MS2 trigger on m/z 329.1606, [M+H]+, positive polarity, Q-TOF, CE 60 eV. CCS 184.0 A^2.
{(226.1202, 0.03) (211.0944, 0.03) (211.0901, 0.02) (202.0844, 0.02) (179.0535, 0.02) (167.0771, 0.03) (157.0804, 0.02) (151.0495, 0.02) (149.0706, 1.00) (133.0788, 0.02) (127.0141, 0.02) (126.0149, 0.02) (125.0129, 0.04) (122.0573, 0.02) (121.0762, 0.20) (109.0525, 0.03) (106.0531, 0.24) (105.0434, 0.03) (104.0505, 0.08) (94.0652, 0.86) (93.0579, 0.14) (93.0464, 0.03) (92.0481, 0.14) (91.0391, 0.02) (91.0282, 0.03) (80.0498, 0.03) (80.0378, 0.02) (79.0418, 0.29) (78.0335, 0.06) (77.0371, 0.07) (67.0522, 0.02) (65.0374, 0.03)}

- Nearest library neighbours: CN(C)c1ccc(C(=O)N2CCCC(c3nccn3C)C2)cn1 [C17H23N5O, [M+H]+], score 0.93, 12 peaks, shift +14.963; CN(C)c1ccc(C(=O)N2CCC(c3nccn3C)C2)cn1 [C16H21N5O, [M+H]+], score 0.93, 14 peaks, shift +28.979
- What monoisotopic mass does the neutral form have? 328.1535
- Which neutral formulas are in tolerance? C17H20N4O3 (-0.7 ppm), C12H21ClN8O (+1.9 ppm), C14H29FO3S2 (-2.7 ppm), C12H23F3N4OS (-3.5 ppm), C10H17FN10O2 (+4.0 ppm); 43 CHNOPSFCl formulas within 10 ppm
- MolecularFormula: C17H20N4O3
- Please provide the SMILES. COc1ccc(NC(C)=O)c(NC(=O)c2ccc(N(C)C)nc2)c1
